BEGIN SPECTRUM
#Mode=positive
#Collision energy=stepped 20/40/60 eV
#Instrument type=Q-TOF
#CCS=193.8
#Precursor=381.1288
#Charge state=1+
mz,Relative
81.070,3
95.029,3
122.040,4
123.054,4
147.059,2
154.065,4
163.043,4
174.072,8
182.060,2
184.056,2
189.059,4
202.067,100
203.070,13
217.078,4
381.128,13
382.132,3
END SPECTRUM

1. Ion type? [M+H]+
2. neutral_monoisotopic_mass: 380.1206
3. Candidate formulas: C18H21FN2O4S (+2.4 ppm), C16H23F3N2OS2 (+3.0 ppm), C13H24N4O5S2 (+7.1 ppm), C21H15F3N4 (-8.8 ppm); 144 CHNOPSFCl formulas within 10 ppm
4. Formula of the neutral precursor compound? C18H21FN2O4S
5. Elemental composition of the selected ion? C18H22FN2O4S+
6. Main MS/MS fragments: 202.067 C12H9FNO+; 174.072 C11H9FN+; 123.054 C6H7N2O+
7. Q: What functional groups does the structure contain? sulfonamide, benzene ring, pyridine, aryl fluoride
8. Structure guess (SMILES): O=S(=O)(CCC1CCCO1)NCc1ccc(Oc2cccc(F)c2)nc1
